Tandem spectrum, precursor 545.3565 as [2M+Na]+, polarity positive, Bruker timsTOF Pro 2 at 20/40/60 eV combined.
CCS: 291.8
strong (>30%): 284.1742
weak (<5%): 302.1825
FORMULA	C15H23N3O
PRECURSOR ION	C30H46N6NaO2+
